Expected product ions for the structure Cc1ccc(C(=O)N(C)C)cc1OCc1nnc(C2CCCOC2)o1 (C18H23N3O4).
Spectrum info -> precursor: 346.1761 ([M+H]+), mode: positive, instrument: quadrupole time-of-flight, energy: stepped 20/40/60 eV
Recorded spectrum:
pic 106.042 / 89
pic 110.048 / 94 [C5H6N2O+]
pic 111.045 / 118
pic 145.037 / 110
pic 150.079 / 67 [C8H10N2O+]
pic 166.074 / 263 [C8H10N2O2+]
pic 301.120 / 999 [C16H17N2O4+]
pic 346.177 / 431 [C18H24N3O4+]
Collision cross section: 176.4
